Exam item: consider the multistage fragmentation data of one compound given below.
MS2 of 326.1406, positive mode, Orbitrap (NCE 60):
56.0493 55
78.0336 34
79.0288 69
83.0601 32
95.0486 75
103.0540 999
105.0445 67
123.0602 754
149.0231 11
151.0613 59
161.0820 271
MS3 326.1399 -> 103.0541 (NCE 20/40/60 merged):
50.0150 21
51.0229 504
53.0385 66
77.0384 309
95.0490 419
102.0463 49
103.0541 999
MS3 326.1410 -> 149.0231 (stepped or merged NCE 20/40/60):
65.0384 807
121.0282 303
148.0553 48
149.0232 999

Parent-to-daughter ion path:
C17H17FN5O+ -(C9H10FN5O)-> C8H7+
{"adduct": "[M+H]+", "formula": "C17H16FN5O", "smiles": "O=C(NCCc1ccc(F)cc1)c1ccc2nnc(C3CC3)n2n1"}
